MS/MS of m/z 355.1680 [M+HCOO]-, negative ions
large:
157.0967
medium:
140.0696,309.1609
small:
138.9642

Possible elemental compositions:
C16H23FN2O3 (+1.7 ppm), C24H22 (-7.6 ppm), C14H22F4N2O (+9.6 ppm); 26 CHNOPSFCl formulas within 10 ppm
Formula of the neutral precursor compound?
C16H23FN2O3
Formula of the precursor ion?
C17H24FN2O5-
Fragment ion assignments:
309.1609 C16H22FN2O3-, 157.0967 C7H13N2O2-
Double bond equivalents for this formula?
6
Predicted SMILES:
COc1cc(CCNC(=O)NC2CCCCC2O)ccc1F
Instrument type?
Bruker timsTOF Pro 2
Which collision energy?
stepped 20/40 eV
CCS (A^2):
182.9
